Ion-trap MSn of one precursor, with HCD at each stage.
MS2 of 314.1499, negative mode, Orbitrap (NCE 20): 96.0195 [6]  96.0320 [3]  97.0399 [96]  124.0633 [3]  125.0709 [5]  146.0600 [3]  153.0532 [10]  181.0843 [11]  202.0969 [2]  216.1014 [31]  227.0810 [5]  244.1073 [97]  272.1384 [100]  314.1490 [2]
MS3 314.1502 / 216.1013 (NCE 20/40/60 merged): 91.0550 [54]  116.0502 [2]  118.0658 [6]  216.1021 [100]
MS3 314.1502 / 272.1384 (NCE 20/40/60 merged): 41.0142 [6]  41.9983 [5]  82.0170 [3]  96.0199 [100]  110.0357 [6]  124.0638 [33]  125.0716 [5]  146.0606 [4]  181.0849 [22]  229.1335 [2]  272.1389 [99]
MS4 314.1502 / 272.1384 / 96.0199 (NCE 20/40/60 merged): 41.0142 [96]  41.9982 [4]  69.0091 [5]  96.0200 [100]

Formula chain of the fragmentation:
C17H20N3O3-, minus C4H6N2O gives C13H14NO2-
C17H20N3O3-, minus C2H2O gives C15H18N3O2-
ADDUCT	[M-H]-
FORMULA	C17H21N3O3
SMILES	Cc1cc(NC(=O)C(Cc2ccccc2)NC(=O)C(C)C)no1
